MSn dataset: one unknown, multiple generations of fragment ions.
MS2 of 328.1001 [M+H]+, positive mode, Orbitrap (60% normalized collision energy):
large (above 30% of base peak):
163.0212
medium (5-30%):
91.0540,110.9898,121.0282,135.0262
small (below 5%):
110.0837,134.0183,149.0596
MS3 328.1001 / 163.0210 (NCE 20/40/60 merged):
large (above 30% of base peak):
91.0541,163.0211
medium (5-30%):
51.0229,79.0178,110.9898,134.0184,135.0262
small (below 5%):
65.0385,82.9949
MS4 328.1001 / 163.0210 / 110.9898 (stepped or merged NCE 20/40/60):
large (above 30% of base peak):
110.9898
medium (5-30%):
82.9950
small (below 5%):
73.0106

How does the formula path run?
C18H18NO3S+, minus C9H11NO2 gives C9H7OS+, minus C4H4 gives C5H3OS+
Anyone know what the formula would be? C18H17NO3S. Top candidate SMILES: C(C)Oc1ccc(C(=O)NCc2ccc(-c3ccsc3)o2)cc1.
